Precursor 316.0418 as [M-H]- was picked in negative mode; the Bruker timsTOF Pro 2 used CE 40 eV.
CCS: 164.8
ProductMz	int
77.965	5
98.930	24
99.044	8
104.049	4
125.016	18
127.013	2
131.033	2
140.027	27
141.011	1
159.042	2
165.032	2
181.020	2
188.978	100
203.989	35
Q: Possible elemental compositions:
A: C11H10ClF2N5O2 (-0.1 ppm), C10H10F2N5O3P (+0.5 ppm), C13H16ClNO4S (+0.7 ppm), C14H12ClN5S (-3.5 ppm), C10H20ClNO4S2 (-9.9 ppm); 72 CHNOPSFCl formulas within 10 ppm
Q: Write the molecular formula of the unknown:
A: C13H16ClNO4S
Q: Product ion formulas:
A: 203.989 C7H7ClNO2S-, 188.978 C7H6ClO2S-, 125.016 C7H6Cl-, 99.044 C5H7O2-, 77.965 NO2S-
Q: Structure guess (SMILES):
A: Cc1ccc(Cl)c(S(=O)(=O)N2CCCC2(C)C(=O)O)c1
Q: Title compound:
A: (2S)-1-(2-chloro-5-methylbenzenesulfonyl)-2-methylpyrrolidine-2-carboxylic acid
